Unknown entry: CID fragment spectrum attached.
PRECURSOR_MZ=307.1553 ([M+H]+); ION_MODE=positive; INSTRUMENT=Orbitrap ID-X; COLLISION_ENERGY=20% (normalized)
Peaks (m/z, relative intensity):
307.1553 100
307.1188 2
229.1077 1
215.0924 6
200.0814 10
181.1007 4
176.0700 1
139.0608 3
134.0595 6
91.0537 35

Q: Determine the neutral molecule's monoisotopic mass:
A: 306.1481
Q: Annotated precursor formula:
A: C18H19N4O+
Q: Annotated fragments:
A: 215.0924 C11H11N4O+, 200.0814 C11H10N3O+, 91.0537 C7H7+
Q: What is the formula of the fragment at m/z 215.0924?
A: C11H11N4O+
Q: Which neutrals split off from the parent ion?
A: C7H8 (toluene) to 215.0924
Q: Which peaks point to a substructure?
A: 91.0537 = benzyl/tropylium
Q: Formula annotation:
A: C18H18N4O
Q: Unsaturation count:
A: 12
Q: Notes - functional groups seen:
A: aniline nitrogen, benzene ring, pyrimidine
Q: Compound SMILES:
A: Nc1cc(=O)nc(N(Cc2ccccc2)Cc2ccccc2)[nH]1
